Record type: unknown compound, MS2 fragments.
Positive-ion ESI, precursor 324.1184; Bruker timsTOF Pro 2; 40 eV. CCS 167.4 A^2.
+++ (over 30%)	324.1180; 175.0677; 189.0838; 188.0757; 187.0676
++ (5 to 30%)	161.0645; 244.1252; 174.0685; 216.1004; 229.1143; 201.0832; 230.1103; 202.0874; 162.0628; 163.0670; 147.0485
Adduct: [M+H]+
Precursor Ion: C15H19FN3O2S+
Formula: C15H18FN3O2S
Smiles: CS(=O)(=O)NC1CCCN(c2ccnc3cc(F)ccc23)C1
